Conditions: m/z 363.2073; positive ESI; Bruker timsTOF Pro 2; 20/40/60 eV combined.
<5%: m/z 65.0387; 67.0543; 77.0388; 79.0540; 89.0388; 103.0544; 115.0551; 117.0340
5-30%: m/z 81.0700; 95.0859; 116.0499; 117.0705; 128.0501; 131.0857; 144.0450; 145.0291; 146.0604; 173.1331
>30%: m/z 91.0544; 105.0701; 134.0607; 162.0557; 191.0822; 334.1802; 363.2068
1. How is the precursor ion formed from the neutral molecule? [M+H]+
2. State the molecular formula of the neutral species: C23H26N2O2
3. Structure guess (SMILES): CC1(c2ccccc2)CCC(NC(=O)C2CNC(=O)c3ccccc32)CC1
